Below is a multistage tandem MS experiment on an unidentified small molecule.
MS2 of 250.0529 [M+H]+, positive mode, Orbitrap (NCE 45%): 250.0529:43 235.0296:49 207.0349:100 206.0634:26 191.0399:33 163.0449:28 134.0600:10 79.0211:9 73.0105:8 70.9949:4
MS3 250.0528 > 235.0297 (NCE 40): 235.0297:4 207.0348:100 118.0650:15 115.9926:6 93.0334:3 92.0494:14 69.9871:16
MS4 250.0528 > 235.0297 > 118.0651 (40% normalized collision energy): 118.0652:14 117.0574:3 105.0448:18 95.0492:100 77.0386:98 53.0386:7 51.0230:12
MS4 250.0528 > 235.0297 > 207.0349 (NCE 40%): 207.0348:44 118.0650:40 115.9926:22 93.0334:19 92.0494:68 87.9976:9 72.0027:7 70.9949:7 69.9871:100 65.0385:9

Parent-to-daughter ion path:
C12H12NO3S+ -(CH3)-> C11H9NO3S+ -(CO)-> C10H9NO2S+
Formula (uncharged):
C12H11NO3S
Which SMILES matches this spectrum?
COc1ccc(-c2nc(C)c(C(=O)O)s2)cc1
